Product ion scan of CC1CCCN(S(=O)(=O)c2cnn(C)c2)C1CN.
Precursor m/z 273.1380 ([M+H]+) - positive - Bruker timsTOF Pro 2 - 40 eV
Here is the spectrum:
m_z 81.0451 | int 3
m_z 83.0606 | int 2
m_z 95.0858 | int 2
m_z 96.0809 | int 6
m_z 97.0397 | int 12
m_z 98.0963 | int 11
m_z 110.0959 | int 3
m_z 112.1130 | int 3
m_z 145.0071 | int 100
m_z 147.0024 | int 4
CCS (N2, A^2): 163.4
